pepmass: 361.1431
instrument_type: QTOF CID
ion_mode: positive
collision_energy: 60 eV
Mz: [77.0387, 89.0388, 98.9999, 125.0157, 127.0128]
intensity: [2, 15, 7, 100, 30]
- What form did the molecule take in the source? [M+H]+
- Which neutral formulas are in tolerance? C11H21ClN10S (-0.5 ppm), C18H21ClN4O2 (+1.4 ppm), C12H25FN2O7S (-2.3 ppm), C10H19F3N6O5 (-3.0 ppm), C14H14F2N10 (-3.5 ppm); 92 CHNOPSFCl formulas within 10 ppm
- Neutral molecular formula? C18H21ClN4O2
- Major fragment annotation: 125.0157 C7H6Cl+, 89.0388 C7H5+
- Which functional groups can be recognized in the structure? urea, benzene ring, pyrrolidine, pyrazole, aryl chloride
- 2D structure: N(C(=O)N1CCC2(CCOC2)C1)c1cnn(Cc2ccc(Cl)cc2)c1
